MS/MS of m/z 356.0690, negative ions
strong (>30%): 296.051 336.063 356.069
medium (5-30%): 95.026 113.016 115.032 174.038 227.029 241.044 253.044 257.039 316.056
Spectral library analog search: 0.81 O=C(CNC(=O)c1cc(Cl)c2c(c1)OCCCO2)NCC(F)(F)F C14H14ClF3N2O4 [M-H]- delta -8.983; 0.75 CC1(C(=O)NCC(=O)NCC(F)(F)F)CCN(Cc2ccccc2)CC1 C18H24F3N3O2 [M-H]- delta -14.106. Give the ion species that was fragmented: [M-H]-. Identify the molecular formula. C15H14F3N3O2S. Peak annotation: 336.063 C15H12F2N3O2S-, 316.056 C15H11FN3O2S-, 296.051 C15H10N3O2S-, 227.029 C12H7N2OS-, 174.038 C10H8NS-. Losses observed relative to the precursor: FH (hydrogen fluoride) to 336.063. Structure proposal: c1cc(C(=O)NCC(=O)NCC(F)(F)F)c(C)nc1-c1cccs1. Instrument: Bruker timsTOF Pro 2. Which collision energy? stepped 20/40/60 eV. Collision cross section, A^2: 183.5.
